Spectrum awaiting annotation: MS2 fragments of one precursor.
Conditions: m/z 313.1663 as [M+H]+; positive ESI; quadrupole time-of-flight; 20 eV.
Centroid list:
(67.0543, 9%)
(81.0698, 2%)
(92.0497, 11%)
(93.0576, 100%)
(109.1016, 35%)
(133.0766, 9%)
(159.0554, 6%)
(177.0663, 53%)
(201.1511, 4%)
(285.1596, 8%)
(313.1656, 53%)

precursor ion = C17H21N4O2+
fragments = 177.0663 C9H9N2O2+, 109.1016 C8H13+, 93.0576 C6H7N+, 92.0497 C6H6N+, 67.0543 C5H7+
formula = C17H20N4O2
smiles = C(=O)(OCC1CC2CCC1C2)c1cn(Cc2cccnc2)nn1
